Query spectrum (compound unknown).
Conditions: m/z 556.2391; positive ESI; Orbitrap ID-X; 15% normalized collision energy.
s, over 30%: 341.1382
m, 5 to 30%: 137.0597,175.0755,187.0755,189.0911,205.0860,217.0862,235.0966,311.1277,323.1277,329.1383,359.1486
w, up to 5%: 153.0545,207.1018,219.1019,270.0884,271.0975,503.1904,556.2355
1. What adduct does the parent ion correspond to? [M+NH4]+
2. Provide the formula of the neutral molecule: C26H34O12
3. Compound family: Lignans, neolignans and related compounds > Lignan glycosides
4. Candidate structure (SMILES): c1(C(O)C2COC(c3ccc(OC4OC(CO)C(O)C(O)C4O)c(OC)c3)C2CO)ccc(O)c(OC)c1
